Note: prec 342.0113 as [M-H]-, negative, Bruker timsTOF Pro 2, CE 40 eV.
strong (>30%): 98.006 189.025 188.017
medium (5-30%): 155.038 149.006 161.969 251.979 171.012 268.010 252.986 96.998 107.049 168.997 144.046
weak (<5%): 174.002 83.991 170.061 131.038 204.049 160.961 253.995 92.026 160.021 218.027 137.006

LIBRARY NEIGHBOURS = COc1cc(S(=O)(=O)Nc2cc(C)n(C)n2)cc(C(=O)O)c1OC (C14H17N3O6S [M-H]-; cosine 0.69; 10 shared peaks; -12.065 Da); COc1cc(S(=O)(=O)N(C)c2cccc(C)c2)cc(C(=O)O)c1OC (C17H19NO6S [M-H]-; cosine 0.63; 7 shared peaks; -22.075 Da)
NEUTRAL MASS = 343.0184
FORMULA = C13H13NO6S2
FRAGMENTS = 251.979 C10H6NO3S2-; 161.969 C4H4NO2S2-; 98.006 C4H4NS-
SMILES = COc1cc(S(=O)(=O)Nc2ccsc2)cc(C(=O)O)c1OC
